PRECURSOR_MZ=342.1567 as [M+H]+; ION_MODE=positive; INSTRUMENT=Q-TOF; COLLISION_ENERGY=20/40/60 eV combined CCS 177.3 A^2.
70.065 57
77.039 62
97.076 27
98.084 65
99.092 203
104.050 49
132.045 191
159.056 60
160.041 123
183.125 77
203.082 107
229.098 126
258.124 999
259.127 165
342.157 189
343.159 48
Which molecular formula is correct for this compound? C17H19N5O3. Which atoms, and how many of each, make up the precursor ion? C17H20N5O3+. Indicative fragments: 77.039 = phenyl. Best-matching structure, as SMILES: Cc1nc(CN2CCN(C(=O)Cc3noc4ccccc34)CC2)no1. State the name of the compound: 2-(1,2-benzoxazol-3-yl)-1-{4-[(5-methyl-1,2,4-oxadiazol-3-yl)methyl]piperazin-1-yl}ethan-1-one.
